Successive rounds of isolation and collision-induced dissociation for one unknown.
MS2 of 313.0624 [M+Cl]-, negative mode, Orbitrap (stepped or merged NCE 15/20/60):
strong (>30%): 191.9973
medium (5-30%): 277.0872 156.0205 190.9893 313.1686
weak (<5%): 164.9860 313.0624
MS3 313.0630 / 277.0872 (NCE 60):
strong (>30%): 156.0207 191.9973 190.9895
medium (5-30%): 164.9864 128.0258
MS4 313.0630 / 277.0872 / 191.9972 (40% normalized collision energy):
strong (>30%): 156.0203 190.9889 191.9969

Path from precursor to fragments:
C13H15Cl2N4O-, minus ClH gives C13H14ClN4O-, minus C5H11N gives C8H3ClN3O-
Molecular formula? C13H15ClN4O. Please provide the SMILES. CN(CC1CC1)C(=O)Nc1ccc(Cl)c2cn[nH]c12.
